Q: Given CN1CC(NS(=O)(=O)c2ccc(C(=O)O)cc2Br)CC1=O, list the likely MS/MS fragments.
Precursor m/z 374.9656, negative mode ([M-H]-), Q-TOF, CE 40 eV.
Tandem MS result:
strong (>30%): 233.9229 [C6H5BrNO2S-]
medium (5-30%): 78.9179 [Br-] 169.9611 218.9110 [C6H4BrO2S-]
weak (<5%): 111.0557 [C5H7N2O-] 154.9501 [C6H4Br-]
CCS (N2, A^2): 175.4
